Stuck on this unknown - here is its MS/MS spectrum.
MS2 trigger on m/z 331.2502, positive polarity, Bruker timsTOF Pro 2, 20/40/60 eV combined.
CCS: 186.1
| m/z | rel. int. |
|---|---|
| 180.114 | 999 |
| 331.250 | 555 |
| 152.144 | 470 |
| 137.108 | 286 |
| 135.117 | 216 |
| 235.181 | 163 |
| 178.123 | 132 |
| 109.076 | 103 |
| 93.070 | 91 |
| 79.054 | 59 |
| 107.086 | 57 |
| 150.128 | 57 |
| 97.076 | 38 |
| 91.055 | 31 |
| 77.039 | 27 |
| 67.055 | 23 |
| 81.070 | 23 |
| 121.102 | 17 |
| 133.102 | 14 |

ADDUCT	[M+H]+
FORMULA	C19H30N4O
SMILES	Cc1cc(C)n(CCCNC(=O)N2CC3CC4CC(C3)CC2C4)n1
